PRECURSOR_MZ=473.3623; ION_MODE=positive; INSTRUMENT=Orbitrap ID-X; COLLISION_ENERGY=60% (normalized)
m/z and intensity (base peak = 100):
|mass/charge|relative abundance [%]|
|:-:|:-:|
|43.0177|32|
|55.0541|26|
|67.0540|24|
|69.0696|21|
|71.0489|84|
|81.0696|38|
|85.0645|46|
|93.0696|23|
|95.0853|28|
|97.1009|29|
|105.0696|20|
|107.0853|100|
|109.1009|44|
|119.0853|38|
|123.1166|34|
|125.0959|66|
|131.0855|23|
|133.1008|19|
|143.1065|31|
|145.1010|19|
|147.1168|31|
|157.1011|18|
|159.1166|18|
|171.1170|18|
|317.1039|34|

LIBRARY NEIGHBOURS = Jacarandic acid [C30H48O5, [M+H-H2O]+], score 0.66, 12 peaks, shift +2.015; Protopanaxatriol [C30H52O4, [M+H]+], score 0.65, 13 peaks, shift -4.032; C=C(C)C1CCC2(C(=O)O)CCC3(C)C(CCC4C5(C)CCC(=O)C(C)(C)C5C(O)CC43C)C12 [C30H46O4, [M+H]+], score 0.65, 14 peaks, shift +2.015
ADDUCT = [M+H-H2O]+
NEUTRAL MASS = 490.3658
FORMULA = C30H50O5
PRECURSOR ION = C30H49O4+
FRAGMENTS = 125.0959 C8H13O+, 107.0853 C8H11+, 71.0489 C4H7O+
CLASS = Terpene glycosides
NP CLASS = Terpenoids > Triterpenoids > Cycloartane triterpenoids
SMILES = CC(C)(O)C1CCC(C)(C2C(O)CC3(C)C4CC(O)C5C(C)(C)C(O)CCC56CC46CCC23C)O1
NAME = Cycloastragenol
REPORTED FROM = Astragalus dissectus, Astragalus mongholicus, Astragalus membranaceus, Astragalus pterocephalus and 17 more
